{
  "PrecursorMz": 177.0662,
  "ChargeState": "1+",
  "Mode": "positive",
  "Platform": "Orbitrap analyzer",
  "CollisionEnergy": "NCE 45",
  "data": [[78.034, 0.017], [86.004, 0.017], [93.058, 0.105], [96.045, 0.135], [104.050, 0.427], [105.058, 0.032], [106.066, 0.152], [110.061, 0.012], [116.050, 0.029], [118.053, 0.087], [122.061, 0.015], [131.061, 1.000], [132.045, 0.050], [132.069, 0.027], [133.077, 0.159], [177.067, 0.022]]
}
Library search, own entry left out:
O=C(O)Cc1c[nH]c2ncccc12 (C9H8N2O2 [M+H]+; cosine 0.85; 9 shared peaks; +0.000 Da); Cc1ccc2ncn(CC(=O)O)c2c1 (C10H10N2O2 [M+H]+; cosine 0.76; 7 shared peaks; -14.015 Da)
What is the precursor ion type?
[M+H]+
Molecular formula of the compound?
C9H8N2O2
Annotate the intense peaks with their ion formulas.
133.077 C8H9N2+; 131.061 C8H7N2+; 118.053 C7H6N2+
Neutral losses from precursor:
CO2 (carbon dioxide) to 133.077, CH2O2 (formic acid (or H2O + CO)) to 131.061
Inferred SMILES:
O=C(O)Cc1cnn2ccccc12
